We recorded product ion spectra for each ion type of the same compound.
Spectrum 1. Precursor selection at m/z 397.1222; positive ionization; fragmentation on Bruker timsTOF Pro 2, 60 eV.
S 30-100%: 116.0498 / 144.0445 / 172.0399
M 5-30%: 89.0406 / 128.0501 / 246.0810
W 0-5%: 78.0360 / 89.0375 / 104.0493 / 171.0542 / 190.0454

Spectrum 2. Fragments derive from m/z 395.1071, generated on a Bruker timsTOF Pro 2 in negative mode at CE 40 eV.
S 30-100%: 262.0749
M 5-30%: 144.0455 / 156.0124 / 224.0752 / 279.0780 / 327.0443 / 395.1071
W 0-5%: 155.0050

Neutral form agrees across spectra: 396.1149 from 397.1222 as [M+H]+; 396.1144 from 395.1071 as [M-H]-.
{"formula": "C21H20N2O4S", "fragments": "from the [M+H]+ precursor, 172.0399 C10H6NO2+; 144.0445 C9H6NO+; 128.0501 C9H6N+; 116.0498 C8H6N+; 89.0406 C4H9S+", "smiles": "N(C(=O)c1c[nH]c2ccccc2c1=O)c1cccc(S(=O)(=O)C2CCCC2)c1"}
